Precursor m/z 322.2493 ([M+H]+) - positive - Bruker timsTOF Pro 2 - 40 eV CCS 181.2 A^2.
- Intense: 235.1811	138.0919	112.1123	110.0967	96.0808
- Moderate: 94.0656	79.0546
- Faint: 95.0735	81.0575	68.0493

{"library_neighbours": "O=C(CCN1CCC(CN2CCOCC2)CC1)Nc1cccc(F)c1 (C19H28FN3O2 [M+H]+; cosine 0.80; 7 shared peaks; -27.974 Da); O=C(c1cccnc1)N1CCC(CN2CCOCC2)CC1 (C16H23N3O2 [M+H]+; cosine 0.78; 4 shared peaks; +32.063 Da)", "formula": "C18H31N3O2", "neutral_losses": "C4H9NO (morpholine) to 235.1811", "smiles": "CC(C)(C)c1cnc(CN2CCC(CN3CCOCC3)CC2)o1"}
